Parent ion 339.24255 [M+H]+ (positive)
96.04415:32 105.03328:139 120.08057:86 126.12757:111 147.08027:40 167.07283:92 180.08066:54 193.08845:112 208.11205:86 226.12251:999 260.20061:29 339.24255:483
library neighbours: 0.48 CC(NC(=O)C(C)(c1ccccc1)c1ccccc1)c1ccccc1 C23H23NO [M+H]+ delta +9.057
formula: C22H30N2O
fragments: 226.12251 C15H16NO+, 193.08845 C14H11N+, 167.07283 C12H9N+, 126.12757 C8H16N+, 105.03328 C7H5O+
class: Phenylbutylamines
name: Pirmenol
smiles: CC1CCCC(C)N1CCCC(O)(c1ccccc1)c1ccccn1
instrument: Orbitrap ID-X
collision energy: merged NCE 20/30/60
